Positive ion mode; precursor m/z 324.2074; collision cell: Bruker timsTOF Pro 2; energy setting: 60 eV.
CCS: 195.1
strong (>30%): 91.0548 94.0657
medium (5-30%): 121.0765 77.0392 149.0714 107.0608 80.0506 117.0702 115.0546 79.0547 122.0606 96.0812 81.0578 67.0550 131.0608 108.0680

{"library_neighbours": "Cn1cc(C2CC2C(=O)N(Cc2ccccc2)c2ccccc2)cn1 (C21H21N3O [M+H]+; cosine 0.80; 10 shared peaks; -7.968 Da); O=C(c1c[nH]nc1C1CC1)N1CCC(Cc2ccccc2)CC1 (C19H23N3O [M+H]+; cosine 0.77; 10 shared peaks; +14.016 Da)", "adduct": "[M+H]+", "formula": "C20H25N3O", "precursor_ion": "C20H26N3O+", "fragments": "149.0714 C8H9N2O+; 121.0765 C7H9N2+; 117.0702 C9H9+; 107.0608 C6H7N2+; 94.0657 C6H8N+; 91.0548 C7H7+; 80.0506 C5H6N+; 77.0392 C6H5+", "groups": "amide; benzene ring; pyrimidine", "smiles": "CC(C)c1ncncc1C(=O)NC1CCC(c2ccccc2)CC1"}
